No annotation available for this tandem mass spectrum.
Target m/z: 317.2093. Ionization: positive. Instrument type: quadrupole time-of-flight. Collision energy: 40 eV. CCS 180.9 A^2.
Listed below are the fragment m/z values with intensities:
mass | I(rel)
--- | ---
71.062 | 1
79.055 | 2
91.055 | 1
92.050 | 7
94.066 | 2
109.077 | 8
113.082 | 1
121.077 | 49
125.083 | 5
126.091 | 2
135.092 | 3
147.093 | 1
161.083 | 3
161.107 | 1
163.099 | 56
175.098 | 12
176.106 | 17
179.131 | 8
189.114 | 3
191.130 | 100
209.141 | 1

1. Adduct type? [M+H]+
2. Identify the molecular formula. C16H24N6O
3. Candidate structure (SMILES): Cc1cccc(NCC2CC(c3nnc(N(C)C)[nH]3)CC2O)n1
